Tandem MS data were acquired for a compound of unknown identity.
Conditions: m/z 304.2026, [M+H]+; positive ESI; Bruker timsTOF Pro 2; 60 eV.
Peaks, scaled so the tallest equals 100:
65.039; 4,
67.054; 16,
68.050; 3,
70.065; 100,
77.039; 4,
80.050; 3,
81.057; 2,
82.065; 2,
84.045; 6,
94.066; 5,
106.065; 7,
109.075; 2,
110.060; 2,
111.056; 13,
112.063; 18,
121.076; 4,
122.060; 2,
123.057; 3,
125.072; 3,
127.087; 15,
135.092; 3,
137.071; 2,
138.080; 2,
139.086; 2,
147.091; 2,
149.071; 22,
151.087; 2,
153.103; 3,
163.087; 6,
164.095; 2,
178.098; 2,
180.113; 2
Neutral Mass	303.1947
Precursor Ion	C17H26N3O2+
Fragments	149.071 C8H9N2O+; 112.063 C5H8N2O+; 70.065 C4H8N+
Formula	C17H25N3O2
Smiles	COc1c(C2CCCN2C(=O)CC2C=CCC2)c(C)nn1C
